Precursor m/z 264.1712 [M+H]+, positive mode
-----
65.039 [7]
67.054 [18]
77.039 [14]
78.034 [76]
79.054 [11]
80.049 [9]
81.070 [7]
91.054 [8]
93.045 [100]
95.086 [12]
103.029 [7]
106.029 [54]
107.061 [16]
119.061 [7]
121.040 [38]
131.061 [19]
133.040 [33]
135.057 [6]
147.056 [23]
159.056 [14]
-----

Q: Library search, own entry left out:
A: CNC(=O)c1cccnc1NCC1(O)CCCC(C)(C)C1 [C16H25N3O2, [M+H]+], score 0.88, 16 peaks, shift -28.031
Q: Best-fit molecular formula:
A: C14H21N3O2
Q: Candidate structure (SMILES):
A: CNC(=O)c1cccnc1NCC1(O)CCCCC1
Q: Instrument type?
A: Bruker timsTOF Pro 2
Q: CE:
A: 60 eV
Q: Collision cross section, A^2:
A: 162.2
